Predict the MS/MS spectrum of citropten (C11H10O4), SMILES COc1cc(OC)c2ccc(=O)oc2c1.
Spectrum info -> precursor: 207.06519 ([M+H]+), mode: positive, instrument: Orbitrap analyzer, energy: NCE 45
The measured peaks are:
192.04164 100 = C10H8O4+; 164.04669 98 = C9H8O3+; 121.06473 73; 207.06526 69 = C11H11O4+; 151.07527 52; 163.03886 46 = C9H7O3+; 91.05411 42; 148.05179 30 = C9H8O2+; 163.07530 30 = C10H11O2+; 149.02327 25 = C8H5O3+; 139.07533 15; 103.05402 15 = C8H7+; 118.04127 12 = C8H6O+; 95.04893 11; 133.06490 9 = C9H9O+; 79.05421 9; 119.04914 9 = C8H7O+; 191.03395 7 = C10H7O4+; 162.03098 7 = C9H6O3+; 133.02805 7 = C8H5O2+
